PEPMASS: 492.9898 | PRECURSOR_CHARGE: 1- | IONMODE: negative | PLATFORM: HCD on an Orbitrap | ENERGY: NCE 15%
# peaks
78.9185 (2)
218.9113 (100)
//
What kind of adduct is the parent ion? [M-H]-
Neutral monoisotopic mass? 493.9970
What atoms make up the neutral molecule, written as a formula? C20H19BrN2O4S2
Assigned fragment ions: 218.9113 C6H4BrO2S-
Which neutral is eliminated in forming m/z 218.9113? C14H14N2O2S
Translate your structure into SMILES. COc1ccc(C=NNS(=O)(=O)c2ccc(Br)cc2)cc1CSCc1ccco1
